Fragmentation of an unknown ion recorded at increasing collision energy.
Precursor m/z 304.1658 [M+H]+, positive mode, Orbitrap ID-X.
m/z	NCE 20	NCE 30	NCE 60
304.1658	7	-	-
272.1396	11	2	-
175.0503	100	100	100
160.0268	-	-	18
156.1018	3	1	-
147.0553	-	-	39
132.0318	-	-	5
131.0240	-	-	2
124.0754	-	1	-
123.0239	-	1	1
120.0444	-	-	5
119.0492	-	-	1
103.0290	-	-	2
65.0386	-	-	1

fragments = 272.1396 C15H18N3O2+, 175.0503 C9H7N2O2+, 160.0268 C8H4N2O2+, 147.0553 C8H7N2O+
formula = C16H21N3O3
smiles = COc1ccc2c(C(=O)N3CCCC(C)(OC)C3)cnn2c1
